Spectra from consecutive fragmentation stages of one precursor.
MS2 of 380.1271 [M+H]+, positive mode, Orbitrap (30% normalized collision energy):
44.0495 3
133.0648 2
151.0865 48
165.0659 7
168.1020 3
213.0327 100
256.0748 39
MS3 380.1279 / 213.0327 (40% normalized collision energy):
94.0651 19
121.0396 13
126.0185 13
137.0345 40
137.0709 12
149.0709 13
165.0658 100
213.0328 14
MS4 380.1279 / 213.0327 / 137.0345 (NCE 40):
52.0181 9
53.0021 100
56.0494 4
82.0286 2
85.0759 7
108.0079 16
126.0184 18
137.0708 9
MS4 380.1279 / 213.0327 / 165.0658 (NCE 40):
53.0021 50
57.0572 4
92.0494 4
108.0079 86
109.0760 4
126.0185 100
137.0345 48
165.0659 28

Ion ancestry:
C17H22N3O5S+, minus C9H13NO2 gives C8H9N2O3S+, minus OS gives C8H9N2O2+
Provide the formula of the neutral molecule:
C17H21N3O5S
Write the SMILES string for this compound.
COc1ccccc1OCCNS(=O)(=O)c1cc2n(c1)CCCNC2=O
